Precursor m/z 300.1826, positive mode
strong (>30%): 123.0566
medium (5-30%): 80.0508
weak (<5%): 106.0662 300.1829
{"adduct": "[M+H]+", "formula": "C16H21N5O", "fragments": "123.0566 C6H7N2O+, 80.0508 C5H6N+", "smiles": "C(c1ccncc1)N1CCN(C(=O)c2cn(C)nc2C)CC1", "instrument": "Bruker timsTOF Pro 2", "collision_energy": "20/40/60 eV combined", "ccs": "185.0"}
